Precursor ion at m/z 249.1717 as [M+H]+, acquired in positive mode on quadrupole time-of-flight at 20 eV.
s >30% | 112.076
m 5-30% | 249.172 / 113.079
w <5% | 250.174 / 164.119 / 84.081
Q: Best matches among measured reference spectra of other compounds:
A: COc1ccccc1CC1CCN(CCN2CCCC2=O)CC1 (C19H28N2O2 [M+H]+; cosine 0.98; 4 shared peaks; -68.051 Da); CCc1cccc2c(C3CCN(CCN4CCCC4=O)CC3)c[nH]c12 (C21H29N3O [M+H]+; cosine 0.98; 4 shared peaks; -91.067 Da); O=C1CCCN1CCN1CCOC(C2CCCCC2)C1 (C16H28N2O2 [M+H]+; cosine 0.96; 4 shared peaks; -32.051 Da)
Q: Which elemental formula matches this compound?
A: C13H20N4O
Q: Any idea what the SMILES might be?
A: Cc1cnc(C)c(N(C)CCN2CCCC2=O)n1
